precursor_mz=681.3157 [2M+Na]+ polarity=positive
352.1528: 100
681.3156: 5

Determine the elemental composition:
C19H23NO4
Give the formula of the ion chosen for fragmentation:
C38H46N2NaO8+
Instrument:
Bruker timsTOF Pro 2
CE:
20 eV
CCS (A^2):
256.4
